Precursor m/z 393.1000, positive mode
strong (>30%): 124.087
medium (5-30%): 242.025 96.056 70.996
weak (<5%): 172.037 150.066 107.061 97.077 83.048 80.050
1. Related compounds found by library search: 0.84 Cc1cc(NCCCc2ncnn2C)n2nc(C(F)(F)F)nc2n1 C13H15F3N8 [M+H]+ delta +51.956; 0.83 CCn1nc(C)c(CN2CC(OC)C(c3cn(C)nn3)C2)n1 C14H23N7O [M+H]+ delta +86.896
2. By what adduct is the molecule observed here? [M+H]+
3. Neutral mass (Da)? 392.0919
4. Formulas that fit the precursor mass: C14H27Cl2O6P (+1.3 ppm), C18H15F3N4OS (+2.2 ppm), C23H12N4O3 (+4.5 ppm), C10H23ClFN6O3PS (-9.0 ppm); 186 CHNOPSFCl formulas within 10 ppm
5. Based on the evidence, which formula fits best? C18H15F3N4OS
6. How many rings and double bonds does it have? 12
7. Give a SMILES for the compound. c12cc(NC(=O)Cc3csc(-c4ccc(C(F)(F)F)cc4)n3)nn1CCC2
8. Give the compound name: N-{4H,5H,6H-pyrrolo[1,2-b]pyrazol-2-yl}-2-{2-[4-(trifluoromethyl)phenyl]-1,3-thiazol-4-yl}acetamide
9. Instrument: Bruker timsTOF Pro 2
10. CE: 60 eV
11. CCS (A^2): 194.1
